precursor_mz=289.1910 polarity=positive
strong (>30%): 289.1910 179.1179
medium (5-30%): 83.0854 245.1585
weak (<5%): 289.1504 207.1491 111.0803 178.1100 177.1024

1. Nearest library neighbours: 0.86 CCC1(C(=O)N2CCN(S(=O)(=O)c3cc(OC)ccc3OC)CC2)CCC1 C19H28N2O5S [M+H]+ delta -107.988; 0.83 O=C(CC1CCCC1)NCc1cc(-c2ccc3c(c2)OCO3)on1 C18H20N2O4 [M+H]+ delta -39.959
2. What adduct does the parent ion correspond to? [M+H-H2O]+
3. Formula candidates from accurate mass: C17H26N2O3 (-0.2 ppm), C10H26N8OS (-2.4 ppm), C12H27ClN6O (+2.6 ppm); 7 CHNOPSFCl formulas within 5 ppm
4. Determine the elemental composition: C17H26N2O3
5. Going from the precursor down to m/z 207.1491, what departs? C5H6O
6. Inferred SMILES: O=C(C1CCCCC1)N1CCN(CC(O)c2ccco2)CC1
7. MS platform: Orbitrap ID-X
8. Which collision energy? 20% (normalized)
